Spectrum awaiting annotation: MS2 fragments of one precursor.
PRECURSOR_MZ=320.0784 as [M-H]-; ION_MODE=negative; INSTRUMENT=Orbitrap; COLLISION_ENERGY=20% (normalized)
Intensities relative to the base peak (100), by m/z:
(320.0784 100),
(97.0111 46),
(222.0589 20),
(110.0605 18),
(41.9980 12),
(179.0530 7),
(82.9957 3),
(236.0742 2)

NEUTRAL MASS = 321.0857
DIAGNOSTIC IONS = 41.9980 = cyanate
FORMULA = C16H19NO2S2
SMILES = Cc1csc(C(=O)NC(c2cccs2)C2CCOCC2)c1
NAME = 4-methyl-N-[(oxan-4-yl)(thiophen-2-yl)methyl]thiophene-2-carboxamide
